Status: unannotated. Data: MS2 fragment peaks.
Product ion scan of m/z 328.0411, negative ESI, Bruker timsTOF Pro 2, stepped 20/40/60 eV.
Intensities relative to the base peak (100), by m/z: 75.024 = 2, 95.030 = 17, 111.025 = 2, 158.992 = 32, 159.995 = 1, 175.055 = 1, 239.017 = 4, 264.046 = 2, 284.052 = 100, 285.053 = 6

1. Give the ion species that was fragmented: [M-H]-
2. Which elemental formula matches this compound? C12H12FN3O5S
3. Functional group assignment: carboxylic acid, alcohol, aniline nitrogen, sulfonamide, benzene ring, pyrazole, aryl fluoride
4. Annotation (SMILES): O=C(O)c1ccc(S(=O)(=O)Nc2cnn(CCO)c2)cc1F
